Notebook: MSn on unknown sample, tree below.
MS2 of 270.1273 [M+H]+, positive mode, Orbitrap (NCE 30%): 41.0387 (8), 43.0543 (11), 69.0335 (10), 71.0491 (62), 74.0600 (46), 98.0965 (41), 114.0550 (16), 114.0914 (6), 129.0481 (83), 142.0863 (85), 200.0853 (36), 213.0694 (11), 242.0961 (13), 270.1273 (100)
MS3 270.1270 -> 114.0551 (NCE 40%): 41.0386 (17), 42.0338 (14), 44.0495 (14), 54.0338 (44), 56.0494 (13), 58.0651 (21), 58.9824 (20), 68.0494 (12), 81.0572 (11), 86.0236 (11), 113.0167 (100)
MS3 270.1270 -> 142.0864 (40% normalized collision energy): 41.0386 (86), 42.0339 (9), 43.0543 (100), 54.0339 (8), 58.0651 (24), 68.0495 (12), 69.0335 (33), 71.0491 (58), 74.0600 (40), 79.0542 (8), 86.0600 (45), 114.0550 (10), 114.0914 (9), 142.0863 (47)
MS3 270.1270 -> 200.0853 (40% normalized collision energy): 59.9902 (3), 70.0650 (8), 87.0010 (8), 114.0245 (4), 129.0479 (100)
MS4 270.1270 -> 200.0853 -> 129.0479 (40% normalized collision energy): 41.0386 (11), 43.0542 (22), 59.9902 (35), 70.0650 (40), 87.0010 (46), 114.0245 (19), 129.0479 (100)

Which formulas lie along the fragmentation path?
C12H20N3O2S+ -(C7H12N2S)-> C5H8NO2+
C12H20N3O2S+ -(C5H8N2S)-> C7H12NO2+
C12H20N3O2S+ -(C4H6O)-> C8H14N3OS+ -(C3H5NO)-> C5H9N2S+
What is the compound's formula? C12H19N3O2S. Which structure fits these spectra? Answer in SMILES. CCN(C(=O)c1nnc(C(C)C)s1)C1CCOC1.
